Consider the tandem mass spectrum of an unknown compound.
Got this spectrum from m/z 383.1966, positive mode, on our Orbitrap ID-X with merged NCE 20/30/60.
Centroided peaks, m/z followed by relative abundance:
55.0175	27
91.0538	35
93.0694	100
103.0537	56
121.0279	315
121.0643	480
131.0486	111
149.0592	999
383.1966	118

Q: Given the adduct [M+H]+, what is the neutral mass? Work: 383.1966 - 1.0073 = 382.1893 Da.
Accurate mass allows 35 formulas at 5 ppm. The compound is C22H26N2O4 (+0.2 ppm, 11 rings plus double bonds).
How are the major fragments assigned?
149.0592 C9H9O2+, loss of C13H18N2O2
131.0486 C9H7O+, loss of C13H20N2O3
121.0643 C8H9O+, loss of C14H18N2O3
121.0279 C7H5O2+, loss of C15H22N2O2
103.0537 C8H7+, loss of C14H20N2O4
93.0694 C7H9+, loss of C15H18N2O4
91.0538 C7H7+, loss of C15H20N2O4
Compound: CCOc1ccc(N2CC(CNC(=O)c3ccccc3OCC)CC2=O)cc1; Formula: C22H26N2O4
Similar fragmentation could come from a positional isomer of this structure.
